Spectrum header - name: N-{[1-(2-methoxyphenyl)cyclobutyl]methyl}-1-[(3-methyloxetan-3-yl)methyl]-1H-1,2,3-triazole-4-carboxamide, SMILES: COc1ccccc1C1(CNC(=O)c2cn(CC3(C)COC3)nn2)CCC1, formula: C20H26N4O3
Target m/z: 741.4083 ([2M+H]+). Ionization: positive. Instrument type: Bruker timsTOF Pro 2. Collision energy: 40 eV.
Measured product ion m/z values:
**major (> 30 %)** 371.208 [C20H27N4O3+], 175.113 [C12H15O+]
**moderate (5–30 %)** 192.139 [C12H18NO+], 343.202, 121.066 [C8H9O+], 197.104 [C8H13N4O2+]
**minor (≤ 5 %)** 263.151 [C13H19N4O2+]
